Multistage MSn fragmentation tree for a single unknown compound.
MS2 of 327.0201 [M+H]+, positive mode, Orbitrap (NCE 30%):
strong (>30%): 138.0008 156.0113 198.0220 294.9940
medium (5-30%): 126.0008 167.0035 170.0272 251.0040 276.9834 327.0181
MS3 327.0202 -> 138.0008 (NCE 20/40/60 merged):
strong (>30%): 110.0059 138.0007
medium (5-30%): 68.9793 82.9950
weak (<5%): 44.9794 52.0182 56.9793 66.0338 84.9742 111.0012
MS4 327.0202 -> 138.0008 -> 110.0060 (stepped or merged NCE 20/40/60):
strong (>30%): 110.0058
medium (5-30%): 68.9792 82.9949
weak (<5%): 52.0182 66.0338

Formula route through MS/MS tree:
C13H12ClN2O4S+ -(C7H8ClNO3)-> C6H4NOS+ -(CO)-> C5H4NS+
Formula: C13H11ClN2O4S
Smiles: COC(=O)c1sccc1NC(=O)COc1cncc(Cl)c1
